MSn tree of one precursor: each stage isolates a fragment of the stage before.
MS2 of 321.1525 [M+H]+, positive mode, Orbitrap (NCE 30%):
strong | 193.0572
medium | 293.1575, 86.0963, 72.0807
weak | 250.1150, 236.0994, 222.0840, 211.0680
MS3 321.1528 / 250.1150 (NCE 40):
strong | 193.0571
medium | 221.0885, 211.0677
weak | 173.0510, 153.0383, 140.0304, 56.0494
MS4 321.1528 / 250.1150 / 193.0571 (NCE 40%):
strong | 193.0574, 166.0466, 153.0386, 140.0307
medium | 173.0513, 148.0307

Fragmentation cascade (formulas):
C16H19F2N4O+, minus C3H5NO gives C13H14F2N3+, minus C3H7N gives C10H7F2N2+
formula: C16H18F2N4O
smiles: CC1CN(Cc2ccn(-c3c(F)cccc3F)n2)CC(=O)N1C
